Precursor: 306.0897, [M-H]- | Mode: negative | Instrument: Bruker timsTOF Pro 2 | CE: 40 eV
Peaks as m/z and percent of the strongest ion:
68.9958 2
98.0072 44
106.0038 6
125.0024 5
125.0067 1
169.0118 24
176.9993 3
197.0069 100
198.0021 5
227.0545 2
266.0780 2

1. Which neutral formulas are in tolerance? C12H16F3N3OS (+1.2 ppm), C7H20ClFN5O3P (-2.1 ppm), C13H17F3NO2P (+6.8 ppm), C8H19ClFN3O6 (+7.6 ppm); 48 CHNOPSFCl formulas within 10 ppm
2. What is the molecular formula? C12H16F3N3OS
3. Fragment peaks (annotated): 98.0072 C4H4NS-
4. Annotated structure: C1CC1(CC)NC(=O)NC(c1nc(C)cs1)C(F)(F)F
